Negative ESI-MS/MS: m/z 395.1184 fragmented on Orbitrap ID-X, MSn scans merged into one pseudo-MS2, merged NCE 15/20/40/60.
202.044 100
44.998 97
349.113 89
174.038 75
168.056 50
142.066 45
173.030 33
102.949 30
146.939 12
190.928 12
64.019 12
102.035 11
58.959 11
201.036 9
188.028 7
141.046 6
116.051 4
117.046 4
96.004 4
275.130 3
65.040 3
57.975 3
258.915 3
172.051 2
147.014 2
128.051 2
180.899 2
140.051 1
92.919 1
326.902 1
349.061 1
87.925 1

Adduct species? [M+HCOO]-. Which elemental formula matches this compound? C19H18N4OS. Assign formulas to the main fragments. 349.113 C19H17N4OS-, 202.044 C10H8N3S-, 174.038 C10H8NS-, 142.066 C10H8N-, 64.019 C4H2N-. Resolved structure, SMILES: c1(C)ccc(CNC(=O)CSc2ccc(-c3ccncc3)nn2)cc1.
